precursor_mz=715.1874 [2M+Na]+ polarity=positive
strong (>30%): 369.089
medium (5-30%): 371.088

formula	C17H18N2O4S
instrument	Bruker timsTOF Pro 2
collision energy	20/40/60 eV combined
ccs	252.8
